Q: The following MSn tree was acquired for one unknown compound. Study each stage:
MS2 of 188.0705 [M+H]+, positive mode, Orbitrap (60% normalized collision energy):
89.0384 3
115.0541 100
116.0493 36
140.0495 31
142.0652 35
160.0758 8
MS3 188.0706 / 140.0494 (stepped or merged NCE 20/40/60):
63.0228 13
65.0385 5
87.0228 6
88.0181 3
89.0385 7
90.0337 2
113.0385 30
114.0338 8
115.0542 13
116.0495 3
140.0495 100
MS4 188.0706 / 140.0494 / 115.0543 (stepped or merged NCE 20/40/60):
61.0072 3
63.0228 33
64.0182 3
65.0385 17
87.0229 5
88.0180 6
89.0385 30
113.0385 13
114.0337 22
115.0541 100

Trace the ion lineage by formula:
C11H10NO2+, minus CH4O2 gives C10H6N+
formula: C11H9NO2
smiles: Cc1cc(C(=O)O)nc2ccccc12
